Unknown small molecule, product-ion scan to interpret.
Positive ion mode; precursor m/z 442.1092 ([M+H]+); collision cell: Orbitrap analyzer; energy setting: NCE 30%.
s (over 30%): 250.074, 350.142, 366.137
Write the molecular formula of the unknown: C21H20ClN5O2S. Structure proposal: Cc1ccc(S(=O)(=O)c2nnn3c2nc(N2CCCC2)c2cc(Cl)ccc23)cc1C.
